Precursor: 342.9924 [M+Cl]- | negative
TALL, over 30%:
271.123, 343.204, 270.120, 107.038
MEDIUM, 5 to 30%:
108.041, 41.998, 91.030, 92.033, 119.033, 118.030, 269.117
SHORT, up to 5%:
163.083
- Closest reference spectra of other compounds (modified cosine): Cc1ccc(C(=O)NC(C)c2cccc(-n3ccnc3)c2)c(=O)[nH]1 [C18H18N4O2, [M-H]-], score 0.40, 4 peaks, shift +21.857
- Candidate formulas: C7H15F2N2O3PS2 (+0.1 ppm), C13H10Cl2N4O (-0.5 ppm), C8H15ClFO7P (+0.7 ppm), C9H5FN8O2S (-3.3 ppm); 46 CHNOPSFCl formulas within 5 ppm
- Formula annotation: C13H10Cl2N4O
- Name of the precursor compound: N-{[5-(2,5-dichlorophenyl)-2-furyl]methyl}-4H-1,2,4-triazol-4-amine
- Please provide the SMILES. Clc1ccc(Cl)c(-c2ccc(CNn3cnnc3)o2)c1
- Instrument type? Orbitrap ID-X, MSn scans merged into one pseudo-MS2
- Which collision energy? NCE 20/30/40/60 merged
